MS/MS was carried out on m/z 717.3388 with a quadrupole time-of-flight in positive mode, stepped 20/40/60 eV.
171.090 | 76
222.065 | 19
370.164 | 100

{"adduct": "[2M+Na]+", "formula": "C20H21N5O", "precursor_ion": "C40H42N10NaO2+", "fragments": "370.164 C20H21N5NaO+; 222.065 C11H9N3NaO+; 171.090 C9H12N2Na+", "smiles": "O=C(Nc1ccn(Cc2ccccc2)n1)N(Cc1ccccn1)C1CC1"}
